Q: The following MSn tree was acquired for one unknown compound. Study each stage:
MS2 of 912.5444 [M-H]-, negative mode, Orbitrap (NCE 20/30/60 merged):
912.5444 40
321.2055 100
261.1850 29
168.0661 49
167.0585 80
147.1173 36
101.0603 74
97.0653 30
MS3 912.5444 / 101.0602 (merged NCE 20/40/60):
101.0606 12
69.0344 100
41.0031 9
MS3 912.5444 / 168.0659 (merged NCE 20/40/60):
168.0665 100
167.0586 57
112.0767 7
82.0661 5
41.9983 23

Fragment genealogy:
C51H78NO13-, minus C46H69NO11 gives C5H9O2-
C51H78NO13-, minus C43H68O10 gives C8H10NO3-
formula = C51H79NO13
smiles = COC(CC1CCC(C)C(O)(C(=O)C(=O)N2CCCCC2C(=O)O)O1)C(C)=CC=CC=CC(C)CC(C)C(=O)C(OC)C(O)C(C)=CC(C)C(=O)C=CC(C)CC1CCC(O)C(OC)C1
name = Seco Rapamycin
